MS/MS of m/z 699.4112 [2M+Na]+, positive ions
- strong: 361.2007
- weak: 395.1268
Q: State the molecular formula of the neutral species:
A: C20H26N4O
Q: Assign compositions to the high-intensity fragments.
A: 361.2007 C20H26N4NaO+
Q: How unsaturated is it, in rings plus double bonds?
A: 10
Q: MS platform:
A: Bruker timsTOF Pro 2
Q: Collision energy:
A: stepped 20/40/60 eV
Q: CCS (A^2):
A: 268.2
